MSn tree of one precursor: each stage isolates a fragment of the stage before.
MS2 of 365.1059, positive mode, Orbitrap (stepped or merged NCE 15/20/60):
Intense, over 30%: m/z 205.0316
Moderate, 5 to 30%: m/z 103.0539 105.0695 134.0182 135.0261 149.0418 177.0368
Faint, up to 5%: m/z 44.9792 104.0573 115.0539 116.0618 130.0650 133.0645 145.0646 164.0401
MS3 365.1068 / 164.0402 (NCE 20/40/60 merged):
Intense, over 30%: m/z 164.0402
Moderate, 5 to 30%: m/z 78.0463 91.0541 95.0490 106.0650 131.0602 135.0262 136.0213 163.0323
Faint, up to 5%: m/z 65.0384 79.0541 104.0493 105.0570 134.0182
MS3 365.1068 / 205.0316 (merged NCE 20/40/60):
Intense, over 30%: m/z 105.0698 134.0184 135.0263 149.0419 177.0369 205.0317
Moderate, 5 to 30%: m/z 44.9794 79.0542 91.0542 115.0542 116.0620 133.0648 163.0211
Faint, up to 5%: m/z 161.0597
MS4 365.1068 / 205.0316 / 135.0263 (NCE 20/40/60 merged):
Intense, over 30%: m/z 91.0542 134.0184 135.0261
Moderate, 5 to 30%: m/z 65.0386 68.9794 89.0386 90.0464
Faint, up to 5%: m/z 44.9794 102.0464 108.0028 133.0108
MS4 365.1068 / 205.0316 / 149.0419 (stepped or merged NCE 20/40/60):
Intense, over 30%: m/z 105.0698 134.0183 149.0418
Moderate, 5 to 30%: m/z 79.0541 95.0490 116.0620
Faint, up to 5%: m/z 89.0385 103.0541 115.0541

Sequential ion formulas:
C19H17N4O2S+, minus C8H8N4 gives C11H9O2S+, minus C2O2 gives C9H9S+
- Which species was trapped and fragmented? [M+H]+
- Elemental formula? C19H16N4O2S
- Inferred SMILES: n1nnn(-c2ccc(C)cc2)c1SCc1cc(=O)oc2cc(C)ccc12
